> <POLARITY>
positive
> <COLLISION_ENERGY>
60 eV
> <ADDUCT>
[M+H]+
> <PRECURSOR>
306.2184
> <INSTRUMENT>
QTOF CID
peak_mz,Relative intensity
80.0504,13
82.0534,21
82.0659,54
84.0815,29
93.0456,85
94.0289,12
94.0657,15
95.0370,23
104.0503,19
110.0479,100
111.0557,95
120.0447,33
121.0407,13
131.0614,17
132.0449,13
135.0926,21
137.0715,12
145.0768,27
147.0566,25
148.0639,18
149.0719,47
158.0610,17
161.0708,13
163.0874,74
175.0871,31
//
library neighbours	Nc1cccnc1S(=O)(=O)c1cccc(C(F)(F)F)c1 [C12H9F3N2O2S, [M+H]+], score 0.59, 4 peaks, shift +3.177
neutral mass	305.2103
formula	C17H27N3O2
fragments	163.0874 C9H11N2O+; 111.0557 C5H7N2O+; 110.0479 C5H6N2O+; 93.0456 C5H5N2+; 82.0659 C5H8N+
smiles	CCOc1ncccc1NC1CCN(C(=O)C(C)(C)C)CC1
